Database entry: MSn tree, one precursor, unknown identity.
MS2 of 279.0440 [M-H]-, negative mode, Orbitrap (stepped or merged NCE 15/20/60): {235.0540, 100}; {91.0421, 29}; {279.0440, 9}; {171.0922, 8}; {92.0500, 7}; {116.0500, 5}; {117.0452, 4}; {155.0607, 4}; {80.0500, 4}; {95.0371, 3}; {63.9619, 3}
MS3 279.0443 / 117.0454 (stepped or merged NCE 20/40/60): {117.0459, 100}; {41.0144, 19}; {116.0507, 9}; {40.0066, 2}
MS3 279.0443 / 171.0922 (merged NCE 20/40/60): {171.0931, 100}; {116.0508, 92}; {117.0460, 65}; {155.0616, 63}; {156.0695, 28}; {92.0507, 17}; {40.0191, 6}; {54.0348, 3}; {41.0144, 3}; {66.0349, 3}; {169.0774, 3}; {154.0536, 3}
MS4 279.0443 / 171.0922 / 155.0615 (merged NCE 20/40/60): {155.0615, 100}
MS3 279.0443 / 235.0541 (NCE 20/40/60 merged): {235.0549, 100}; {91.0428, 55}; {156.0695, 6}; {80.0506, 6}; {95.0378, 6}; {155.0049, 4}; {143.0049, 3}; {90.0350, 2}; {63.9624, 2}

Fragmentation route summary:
C12H11N2O4S-, minus CO2 gives C11H11N2O2S-
formula	C12H12N2O4S
smiles	Cn1cc(S(=O)(=O)Nc2ccccc2)cc1C(=O)O
